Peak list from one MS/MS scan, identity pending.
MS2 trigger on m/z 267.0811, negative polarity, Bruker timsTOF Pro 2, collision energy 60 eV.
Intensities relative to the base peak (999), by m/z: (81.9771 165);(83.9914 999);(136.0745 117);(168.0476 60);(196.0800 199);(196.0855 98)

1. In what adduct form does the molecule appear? [M-H]-
2. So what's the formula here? C12H16N2O3S
3. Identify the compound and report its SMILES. O=C(O)CCC1CCCCN1C(=O)c1cscn1
